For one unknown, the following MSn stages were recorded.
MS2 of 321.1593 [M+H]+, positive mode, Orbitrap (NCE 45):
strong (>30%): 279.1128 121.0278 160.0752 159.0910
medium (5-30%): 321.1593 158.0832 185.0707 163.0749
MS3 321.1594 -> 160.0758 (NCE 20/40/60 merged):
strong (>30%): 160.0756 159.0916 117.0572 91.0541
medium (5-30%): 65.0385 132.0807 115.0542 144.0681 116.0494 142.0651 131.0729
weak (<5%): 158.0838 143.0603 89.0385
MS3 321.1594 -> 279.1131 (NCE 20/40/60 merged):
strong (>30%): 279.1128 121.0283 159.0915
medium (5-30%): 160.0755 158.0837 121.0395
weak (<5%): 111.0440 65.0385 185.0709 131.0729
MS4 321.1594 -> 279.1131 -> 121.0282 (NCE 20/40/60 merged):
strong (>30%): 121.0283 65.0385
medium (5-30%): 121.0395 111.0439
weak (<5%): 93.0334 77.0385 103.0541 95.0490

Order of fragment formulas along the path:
C20H21N2O2+ -(C10H11NO)-> C10H10NO+
C20H21N2O2+ -(C3H6)-> C17H15N2O2+ -(C10H10N2)-> C7H5O2+
Q: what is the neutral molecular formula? C20H20N2O2
Write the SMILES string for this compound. Cc1ccc2c(NC(=O)c3ccc(OC(C)C)cc3)cccc2n1
